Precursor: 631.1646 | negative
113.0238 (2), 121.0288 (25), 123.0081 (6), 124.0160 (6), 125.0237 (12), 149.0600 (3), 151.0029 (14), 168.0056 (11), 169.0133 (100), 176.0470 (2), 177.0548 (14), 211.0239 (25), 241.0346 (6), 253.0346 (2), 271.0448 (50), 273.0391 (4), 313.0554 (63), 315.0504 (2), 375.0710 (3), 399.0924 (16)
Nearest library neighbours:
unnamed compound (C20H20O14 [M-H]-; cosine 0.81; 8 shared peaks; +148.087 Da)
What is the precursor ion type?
[M-H]-
Candidate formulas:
C23H41Cl2F3N2O6S2 (-2.6 ppm), C30H32O15 (-3.5 ppm), C40H25FN2O5 (-4.5 ppm); 530 CHNOPSFCl formulas within 5 ppm
What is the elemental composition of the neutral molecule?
C30H32O15
Top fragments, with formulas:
313.0554 C13H13O9-, 271.0448 C11H11O8-, 211.0239 C9H7O6-, 169.0133 C7H5O5-, 121.0288 C7H5O2-
Telltale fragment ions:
169.0133 = gallate
Structure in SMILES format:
CC12CC3(O)OC(O1)C1(COC(=O)c4ccccc4)C3CC21OC1OC(COC(=O)c2cc(O)c(O)c(O)c2)C(O)C(O)C1O
Exam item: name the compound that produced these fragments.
galloylpaeoniflorin
Which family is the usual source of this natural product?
Paeoniaceae
Instrument:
Orbitrap ID-X
Which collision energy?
45% (normalized)
